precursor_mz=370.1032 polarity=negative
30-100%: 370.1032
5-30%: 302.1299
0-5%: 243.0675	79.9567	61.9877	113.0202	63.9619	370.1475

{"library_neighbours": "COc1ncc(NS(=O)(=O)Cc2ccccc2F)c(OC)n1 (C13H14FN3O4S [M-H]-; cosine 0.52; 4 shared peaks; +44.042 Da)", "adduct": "[M-H]-", "candidate_formulas": "C11H20ClF2N7OS (-0.5 ppm), C16H19F2N3O3S (-2.8 ppm), C13H20ClF6NO2 (+4.9 ppm); 59 CHNOPSFCl formulas within 5 ppm", "formula": "C16H19F2N3O3S", "smiles": "O=S(=O)(Cc1cc(F)ccc1F)Nc1cnn(CC2CCCCO2)c1", "instrument": "Orbitrap ID-X", "collision_energy": "NCE 20%"}
